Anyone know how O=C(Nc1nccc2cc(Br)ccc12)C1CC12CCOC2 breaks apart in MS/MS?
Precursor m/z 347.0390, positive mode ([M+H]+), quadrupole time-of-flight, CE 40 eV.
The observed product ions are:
# DOMINANT
222.987
# INTERMEDIATE
276.997, 248.966, 234.986, 223.970, 205.960, 83.050
# MINOR
258.987, 95.050, 79.055
